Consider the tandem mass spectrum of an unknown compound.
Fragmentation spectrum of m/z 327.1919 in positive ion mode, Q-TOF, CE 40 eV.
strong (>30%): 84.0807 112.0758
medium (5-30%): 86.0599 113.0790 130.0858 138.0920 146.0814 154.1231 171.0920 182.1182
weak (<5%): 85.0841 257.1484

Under [M+H]+, neutral M equals 327.1919 - 1.0073 = 326.1846 Da.
Taking C16H26N2O5 from the 31 candidates at 10 ppm (+1.4 ppm error, RDBE 5).
Peak-by-peak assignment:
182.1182 C10H16NO2+, loss of C6H11NO3
171.0920 C11H11N2+, loss of C5H16O5
154.1231 C9H16NO+, loss of C7H11NO4
146.0814 C6H12NO3+, loss of C10H15NO2
112.0758 C6H10NO+, loss of C10H17NO4
86.0599 C4H8NO+, loss of C12H19NO4
84.0807 C5H10N+, loss of C11H17NO5; tetrahydropyridinium (piperidine type)
Bond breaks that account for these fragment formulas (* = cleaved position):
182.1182 *C(=O)C1CCCN(C(=O)CCC)C1
154.1231 *C1CCCN(C(=O)CCC)C1
146.0814 *N1CCOCC1CC(=O)O
84.0807 *C1CCCN(*)C1
Best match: CCCC(=O)N1CCCC(C(=O)N2CCOCC2CC(=O)O)C1 [C16H26N2O5]
